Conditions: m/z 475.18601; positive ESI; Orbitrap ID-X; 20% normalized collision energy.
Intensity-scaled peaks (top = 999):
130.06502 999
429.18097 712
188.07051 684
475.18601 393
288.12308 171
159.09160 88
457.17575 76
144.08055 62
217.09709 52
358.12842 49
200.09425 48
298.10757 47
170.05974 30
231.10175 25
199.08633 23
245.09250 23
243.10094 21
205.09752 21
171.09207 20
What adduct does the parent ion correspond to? [M+H]+
Neutral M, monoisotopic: 474.1791
Annotate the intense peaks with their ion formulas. 429.18097 C26H25N2O4+; 288.12308 C16H18NO4+; 188.07051 C11H10NO2+; 159.09160 C10H11N2+; 130.06502 C9H8N+
Anything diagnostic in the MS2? 159.09160 = tryptophan immonium; 130.06502 = indolylmethyl (quinolinium)
Empirical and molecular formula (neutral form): C27H26N2O6
Calc. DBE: 16
Present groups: carboxylic acid, amide, benzene ring, indole
What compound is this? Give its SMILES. C(=O)(COc1ccc2c3c(c(=O)oc2c1C)CCCC3)NC(Cc1c[nH]c2ccccc12)C(=O)O
Record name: EiM07-17243
